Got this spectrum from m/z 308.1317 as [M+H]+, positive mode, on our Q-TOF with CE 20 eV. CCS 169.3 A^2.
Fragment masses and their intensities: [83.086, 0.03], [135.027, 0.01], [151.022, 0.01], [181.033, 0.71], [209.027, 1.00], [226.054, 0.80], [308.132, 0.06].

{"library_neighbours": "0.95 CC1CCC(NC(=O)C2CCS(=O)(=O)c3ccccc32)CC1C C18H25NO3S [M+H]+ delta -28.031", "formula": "C16H21NO3S", "fragments": "226.054 C10H12NO3S+; 209.027 C10H9O3S+; 181.033 C9H9O2S+; 83.086 C6H11+", "smiles": "C1CCC(C)(NC(=O)C2CCS(=O)(=O)c3ccccc32)C1", "name": "N-(1-methylcyclopentyl)-1,1-dioxo-3,4-dihydro-2H-1lambda6-benzothiopyran-4-carboxamide"}
